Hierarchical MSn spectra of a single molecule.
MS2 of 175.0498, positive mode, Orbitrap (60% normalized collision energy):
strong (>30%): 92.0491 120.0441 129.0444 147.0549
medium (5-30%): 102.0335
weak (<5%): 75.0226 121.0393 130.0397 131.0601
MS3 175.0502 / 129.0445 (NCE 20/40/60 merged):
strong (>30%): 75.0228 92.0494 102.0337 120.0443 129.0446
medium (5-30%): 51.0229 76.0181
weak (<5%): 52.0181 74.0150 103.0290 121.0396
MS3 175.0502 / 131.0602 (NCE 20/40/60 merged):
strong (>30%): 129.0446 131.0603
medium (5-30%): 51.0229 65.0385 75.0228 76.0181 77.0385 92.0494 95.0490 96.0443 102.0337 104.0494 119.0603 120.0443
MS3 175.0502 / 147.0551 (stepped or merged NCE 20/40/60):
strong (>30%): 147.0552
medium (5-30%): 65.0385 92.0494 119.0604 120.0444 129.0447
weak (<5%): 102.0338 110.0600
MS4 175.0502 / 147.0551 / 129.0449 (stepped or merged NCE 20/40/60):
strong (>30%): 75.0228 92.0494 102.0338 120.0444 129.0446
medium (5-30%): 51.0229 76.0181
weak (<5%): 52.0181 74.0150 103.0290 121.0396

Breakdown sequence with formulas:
C9H7N2O2+, minus CH2O2 gives C8H5N2+
C9H7N2O2+, minus CO2 gives C8H7N2+
C9H7N2O2+, minus CO gives C8H7N2O+, minus H2O gives C8H5N2+
Adduct: [M+H]+. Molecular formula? C9H6N2O2. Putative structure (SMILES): c1ccc2ccc(C(=O)O)nc2n1. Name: 1,8-Naphthyridine-2-carboxylic acid.
